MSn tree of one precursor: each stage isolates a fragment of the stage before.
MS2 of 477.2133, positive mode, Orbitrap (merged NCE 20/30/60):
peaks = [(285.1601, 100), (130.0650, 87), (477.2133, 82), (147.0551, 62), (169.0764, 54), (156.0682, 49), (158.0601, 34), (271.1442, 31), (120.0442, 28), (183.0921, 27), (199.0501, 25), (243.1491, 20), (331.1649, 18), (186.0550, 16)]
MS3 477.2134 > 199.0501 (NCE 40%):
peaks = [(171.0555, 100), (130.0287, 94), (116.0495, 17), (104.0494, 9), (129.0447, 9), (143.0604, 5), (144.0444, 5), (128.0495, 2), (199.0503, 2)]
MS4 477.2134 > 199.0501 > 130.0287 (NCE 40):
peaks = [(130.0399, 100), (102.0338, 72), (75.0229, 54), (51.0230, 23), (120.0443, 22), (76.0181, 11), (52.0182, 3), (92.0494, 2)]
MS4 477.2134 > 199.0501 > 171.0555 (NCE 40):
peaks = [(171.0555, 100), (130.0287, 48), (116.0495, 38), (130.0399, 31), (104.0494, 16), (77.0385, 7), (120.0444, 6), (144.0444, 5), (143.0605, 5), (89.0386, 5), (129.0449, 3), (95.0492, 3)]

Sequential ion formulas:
C26H29N4O5+ -(C15H22N2O3)-> C11H7N2O2+ -(C3H3NO)-> C8H4NO+
C26H29N4O5+ -(C15H22N2O3)-> C11H7N2O2+ -(CO)-> C10H7N2O+
{"adduct": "[M+H]+", "formula": "C26H28N4O5", "smiles": "COC(=O)C(CC1(O)c2ccccc2N2C(=O)C(CC(C)C)NC21)n1cnc2ccccc2c1=O"}
